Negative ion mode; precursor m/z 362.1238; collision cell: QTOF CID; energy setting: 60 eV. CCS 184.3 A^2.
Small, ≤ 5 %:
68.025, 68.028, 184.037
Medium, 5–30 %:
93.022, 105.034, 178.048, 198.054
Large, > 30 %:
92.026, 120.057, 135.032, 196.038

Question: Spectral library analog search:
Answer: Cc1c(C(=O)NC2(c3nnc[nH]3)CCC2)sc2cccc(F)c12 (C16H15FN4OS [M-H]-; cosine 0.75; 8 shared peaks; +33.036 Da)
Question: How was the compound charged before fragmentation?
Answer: [M-H]-
Question: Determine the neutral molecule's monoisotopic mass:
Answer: 363.1307
Question: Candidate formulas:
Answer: C17H16F3N5O (+1.1 ppm), C12H27Cl2N3O5 (-4.7 ppm), C17H21F4NOS (+8.5 ppm); 84 CHNOPSFCl formulas within 10 ppm
Question: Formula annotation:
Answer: C17H16F3N5O
Question: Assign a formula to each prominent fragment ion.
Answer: 198.054 C10H7F3N-; 196.038 C10H5F3N-; 184.037 C9H5F3N-; 135.032 C5H3N4O-; 120.057 C6H6N3-
Question: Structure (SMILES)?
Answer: Cn1c(C(=O)NC2(c3nnc[nH]3)CCC2)cc2cc(C(F)(F)F)ccc21
